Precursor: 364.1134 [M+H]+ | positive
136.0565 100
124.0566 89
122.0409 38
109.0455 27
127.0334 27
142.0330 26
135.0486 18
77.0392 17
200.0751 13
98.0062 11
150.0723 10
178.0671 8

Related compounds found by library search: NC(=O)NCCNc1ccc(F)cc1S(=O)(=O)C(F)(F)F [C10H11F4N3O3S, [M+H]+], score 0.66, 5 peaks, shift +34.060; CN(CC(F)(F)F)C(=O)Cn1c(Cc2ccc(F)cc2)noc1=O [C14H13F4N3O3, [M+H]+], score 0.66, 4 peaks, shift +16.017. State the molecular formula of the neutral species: C17H18FN3O3S. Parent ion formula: C17H19FN3O3S+. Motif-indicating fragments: 109.0455 = fluorobenzyl. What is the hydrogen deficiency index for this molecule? 10. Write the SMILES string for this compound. COCc1nc(CNC(=O)C2CC(=O)N(c3ccccc3F)C2)cs1. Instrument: Bruker timsTOF Pro 2. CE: 60 eV. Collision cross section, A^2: 178.1.
